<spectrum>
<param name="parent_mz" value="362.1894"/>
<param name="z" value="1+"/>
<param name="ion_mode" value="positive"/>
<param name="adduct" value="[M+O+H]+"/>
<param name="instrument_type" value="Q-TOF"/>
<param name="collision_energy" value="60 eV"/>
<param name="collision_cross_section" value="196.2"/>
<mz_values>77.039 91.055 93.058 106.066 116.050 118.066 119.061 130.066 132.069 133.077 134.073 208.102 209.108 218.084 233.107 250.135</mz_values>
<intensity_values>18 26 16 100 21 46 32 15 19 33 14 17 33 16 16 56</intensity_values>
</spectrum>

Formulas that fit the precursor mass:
C18H29ClFNO2 (+0.4 ppm), C14H22F3N7 (-4.8 ppm), C16H25F6N (-5.5 ppm), C19H24FN3O2 (+5.7 ppm); 37 CHNOPSFCl formulas within 10 ppm
What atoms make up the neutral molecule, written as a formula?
C19H24FN3O2
Informative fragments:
77.039 = phenyl
Substructures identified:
amide; aniline nitrogen; benzene ring; piperidine; aryl fluoride
Structure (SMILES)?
Cc1noc(C)c1CCC(=O)NC1CCN(c2ccc(F)cc2)CC1
